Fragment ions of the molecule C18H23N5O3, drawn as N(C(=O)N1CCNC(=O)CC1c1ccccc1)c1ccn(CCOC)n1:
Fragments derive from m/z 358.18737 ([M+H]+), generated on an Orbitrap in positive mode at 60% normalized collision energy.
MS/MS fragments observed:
strong (>30%): 59.04885 103.05388 110.07095 131.04882 136.05031 168.07669 174.09135
medium (5-30%): 44.04930 70.02840 81.04439 86.05966 87.05496 105.06955 110.03457 142.09725 175.08650
